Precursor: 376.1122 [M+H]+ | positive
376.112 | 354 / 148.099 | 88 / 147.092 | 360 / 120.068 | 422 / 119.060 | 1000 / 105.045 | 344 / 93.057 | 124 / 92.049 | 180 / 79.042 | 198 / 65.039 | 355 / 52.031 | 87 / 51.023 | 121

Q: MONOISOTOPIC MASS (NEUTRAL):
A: 375.1053
Q: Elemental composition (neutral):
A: C18H18FN3O3S
Q: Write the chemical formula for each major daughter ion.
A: 147.092 C9H11N2+; 120.068 C7H8N2+; 119.060 C7H7N2+; 105.045 C6H5N2+; 93.057 C6H7N+; 92.049 C6H6N+; 79.042 C5H5N+; 51.023 C4H3+
Q: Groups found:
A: lactam; sulfonamide; benzene ring; pyridine; pyrrolidine; aryl fluoride
Q: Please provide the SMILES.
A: O=C1CCc2cc(S(=O)(=O)N3CCCC3c3cccnc3)c(F)cc2N1
Q: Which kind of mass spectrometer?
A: Orbitrap ID-X, MSn scans merged into one pseudo-MS2
Q: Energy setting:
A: NCE 20/40/45/60 merged
